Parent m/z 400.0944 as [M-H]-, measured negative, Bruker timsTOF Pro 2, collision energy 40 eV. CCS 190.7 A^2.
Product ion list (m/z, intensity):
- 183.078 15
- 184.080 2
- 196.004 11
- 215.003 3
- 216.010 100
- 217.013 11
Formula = C17H18F3N3O3S
Smiles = Cc1c(C(=O)NCC2(C(N)=O)CCOCC2)sc2nc(C(F)(F)F)ccc12
